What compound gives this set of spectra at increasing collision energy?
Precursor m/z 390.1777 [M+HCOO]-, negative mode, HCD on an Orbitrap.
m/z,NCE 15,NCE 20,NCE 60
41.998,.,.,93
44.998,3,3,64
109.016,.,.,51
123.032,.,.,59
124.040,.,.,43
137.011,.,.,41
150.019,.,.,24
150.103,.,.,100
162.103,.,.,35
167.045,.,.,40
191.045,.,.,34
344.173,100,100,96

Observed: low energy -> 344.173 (C17H22N5O3-) base peak; high energy -> 150.103 (C8H12N3-) base peak.
fragments: 344.173 C17H22N5O3-; 191.045 C9H7N2O3-; 167.045 C7H7N2O3-; 162.103 C9H12N3-; 150.103 C8H12N3-; 150.019 C7H4NO3-; 124.040 C6H6NO2-; 41.998 CNO-
formula: C17H23N5O3
smiles: CCc1nc(C2CCN(C(=O)c3ccc(OC)nc3OC)CC2)n[nH]1
name: 3-[4-(5-ETHYL-4H-1,2,4-TRIAZOL-3-YL)PIPERIDINE-1-CARBONYL]-2,6-DIMETHOXYPYRIDINE
